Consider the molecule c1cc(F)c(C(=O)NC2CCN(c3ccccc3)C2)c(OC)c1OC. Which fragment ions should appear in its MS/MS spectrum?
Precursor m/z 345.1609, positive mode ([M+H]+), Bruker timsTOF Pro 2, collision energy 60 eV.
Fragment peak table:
BIG PEAKS, over 30%: 139.0196 [C7H4FO2+]; 140.0274 [C7H5FO2+]; 168.0226
MID-SIZE PEAKS, 5 to 30%: 77.0395; 104.0501; 110.0170 [C6H3FO+]; 122.0172 [C7H3FO+]; 137.0044 [C7H2FO2+]; 138.0122 [C7H3FO2+]; 167.0149 [C8H4FO3+]; 183.0461 [C9H8FO3+]
SMALL PEAKS, up to 5%: 83.0302; 94.0223 [C6H3F+]; 95.0303 [C6H4F+]; 106.0656 [C7H8N+]; 111.0244 [C6H4FO+]; 112.0326 [C6H5FO+]; 125.0042; 144.0815; 146.0973
